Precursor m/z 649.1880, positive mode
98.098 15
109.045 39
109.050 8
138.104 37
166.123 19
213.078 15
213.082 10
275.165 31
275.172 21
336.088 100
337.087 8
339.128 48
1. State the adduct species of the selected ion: [2M+Na]+
2. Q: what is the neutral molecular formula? C14H19NO5S
3. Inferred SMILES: COc1cc(OC)cc(C(=O)NCC2CCS(=O)(=O)C2)c1
4. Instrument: Bruker timsTOF Pro 2
5. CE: 60 eV
6. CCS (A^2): 244.8
